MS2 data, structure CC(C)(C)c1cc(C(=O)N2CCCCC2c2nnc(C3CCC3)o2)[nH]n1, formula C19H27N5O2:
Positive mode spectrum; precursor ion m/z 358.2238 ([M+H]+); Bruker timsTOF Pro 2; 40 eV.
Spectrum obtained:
strong (>30%): 151.087 [C8H11N2O+]
medium (5-30%): 84.082 [C5H10N+] 234.161 [C13H20N3O+]
Collision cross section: 196.6
